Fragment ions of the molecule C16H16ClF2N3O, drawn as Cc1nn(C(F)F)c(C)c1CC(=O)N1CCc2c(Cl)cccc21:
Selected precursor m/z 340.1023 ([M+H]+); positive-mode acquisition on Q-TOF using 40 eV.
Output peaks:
Product m/z|I
159.074|100.0
109.077|50.1
231.070|25.0
119.069|24.4
154.043|24.1
340.105|23.5
187.069|17.1
139.067|16.5
232.066|11.9
167.063|11.4
204.058|9.4
278.086|8.6
290.108|8.2
300.090|7.8
320.097|7.6
180.022|7.1
184.034|7.1
274.088|6.9
152.027|5.3
162.011|5.1
